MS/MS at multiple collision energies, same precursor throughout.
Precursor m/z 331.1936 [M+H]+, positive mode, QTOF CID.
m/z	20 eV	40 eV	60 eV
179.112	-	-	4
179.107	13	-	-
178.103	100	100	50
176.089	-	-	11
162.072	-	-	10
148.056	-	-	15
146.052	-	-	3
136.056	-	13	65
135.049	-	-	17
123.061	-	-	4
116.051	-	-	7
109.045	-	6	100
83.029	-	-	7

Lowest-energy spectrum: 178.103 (C11H13FN+) on top. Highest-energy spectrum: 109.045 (C7H6F+) on top.
List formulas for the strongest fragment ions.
178.103 C11H13FN+, 176.089 C11H11FN+, 162.072 C10H9FN+, 148.056 C9H7FN+, 136.056 C8H7FN+, 135.049 C8H6FN+, 109.045 C7H6F+
What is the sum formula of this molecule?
C18H23FN4O
Inferred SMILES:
OC1CC(NCc2c(F)cccc2N2CCCC2)C1n1cccn1
